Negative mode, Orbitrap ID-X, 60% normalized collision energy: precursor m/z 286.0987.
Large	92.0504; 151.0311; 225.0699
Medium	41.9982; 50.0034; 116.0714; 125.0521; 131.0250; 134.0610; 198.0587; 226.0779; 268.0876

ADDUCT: [M-H]-
FORMULA: C15H14FN3O2
GROUPS: amide, aniline nitrogen, benzene ring, aryl fluoride
SMILES: CC(=O)Nc1ccc(C(=O)Nc2ccc(F)cc2N)cc1
